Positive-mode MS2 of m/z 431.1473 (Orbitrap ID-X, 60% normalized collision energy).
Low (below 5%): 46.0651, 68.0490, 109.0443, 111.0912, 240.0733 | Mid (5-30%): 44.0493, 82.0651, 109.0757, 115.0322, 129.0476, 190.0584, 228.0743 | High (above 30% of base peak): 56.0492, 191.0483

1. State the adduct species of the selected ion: [M+H]+
2. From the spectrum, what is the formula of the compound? C17H21F3N6O2S
3. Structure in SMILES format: C1C2CN(c3nccc(C(F)(F)F)n3)CC2CN1S(=O)(=O)c1cn(CC)c(C)n1
